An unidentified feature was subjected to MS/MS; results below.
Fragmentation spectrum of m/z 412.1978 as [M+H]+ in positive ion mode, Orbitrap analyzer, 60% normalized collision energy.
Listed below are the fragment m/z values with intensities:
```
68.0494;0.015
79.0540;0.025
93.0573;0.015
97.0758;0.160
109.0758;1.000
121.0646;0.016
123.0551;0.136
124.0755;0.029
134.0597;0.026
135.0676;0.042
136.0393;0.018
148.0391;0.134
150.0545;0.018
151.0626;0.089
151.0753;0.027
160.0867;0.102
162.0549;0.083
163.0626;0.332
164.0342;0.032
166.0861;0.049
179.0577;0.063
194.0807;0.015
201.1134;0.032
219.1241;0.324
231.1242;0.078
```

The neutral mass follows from [M+H]+ as 412.1978 - 1.0073 = 411.1905 Da.
Even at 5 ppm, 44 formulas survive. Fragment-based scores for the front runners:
C21H25N5O4 -0.3 ppm, 100%
C16H26ClN9O2 +1.8 ppm, 100%
C15H26N9O3P +2.2 ppm, 100%
Rather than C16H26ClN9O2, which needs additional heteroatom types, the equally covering C21H25N5O4 is selected (-0.3 ppm, RDBE 12).
With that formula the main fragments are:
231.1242 C12H15N4O+, loss of C9H11NO3
219.1241 C11H15N4O+, loss of C10H11NO3
163.0626 C9H9NO2+, loss of C12H17N4O2
162.0549 C9H8NO2+, loss of C12H18N4O2
151.0626 C8H9NO2+, loss of C13H17N4O2
148.0391 C8H6NO2+, loss of C13H20N4O2
123.0551 C6H7N2O+, loss of C15H19N3O3
109.0758 C6H9N2+, loss of C15H17N3O4
97.0758 C5H9N2+, loss of C16H17N3O4
Possible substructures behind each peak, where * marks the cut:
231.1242 *Cn1c(-n2nc(C)cc2C)nc(C)c(C)c1=O
219.1241 *n1c(-n2nc(C)cc2C)nc(C)c(C)c1=O
151.0626 *Nc1ccc(OC)cc1OC
123.0551 *c1nc(C)c(C)c(=O)n1*
Our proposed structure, COc1ccc(NC(=O)Cn2c(-n3nc(C)cc3C)nc(C)c(C)c2=O)c(OC)c1, matches the formula C21H25N5O4.
